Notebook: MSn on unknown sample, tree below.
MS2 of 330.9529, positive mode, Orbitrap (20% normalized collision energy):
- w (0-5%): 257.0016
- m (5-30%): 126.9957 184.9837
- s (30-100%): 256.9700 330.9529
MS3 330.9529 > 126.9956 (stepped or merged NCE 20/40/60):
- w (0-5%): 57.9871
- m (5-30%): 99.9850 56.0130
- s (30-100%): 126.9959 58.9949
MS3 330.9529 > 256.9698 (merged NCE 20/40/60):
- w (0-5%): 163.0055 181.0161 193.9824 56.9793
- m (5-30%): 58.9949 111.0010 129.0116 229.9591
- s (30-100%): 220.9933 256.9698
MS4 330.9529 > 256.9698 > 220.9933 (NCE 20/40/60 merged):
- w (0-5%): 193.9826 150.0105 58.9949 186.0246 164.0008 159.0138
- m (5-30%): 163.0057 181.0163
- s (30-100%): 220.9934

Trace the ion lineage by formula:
C12H9Cl2N2OS2+ -(C8H6Cl2S)-> C4H3N2OS+
C12H9Cl2N2OS2+ -(C2H2OS)-> C10H7Cl2N2S+ -(ClH)-> C10H6ClN2S+
adduct	[M+H]+
formula	C12H8Cl2N2OS2
smiles	c1(C2SCC(=O)N2c2nccs2)ccc(Cl)cc1Cl
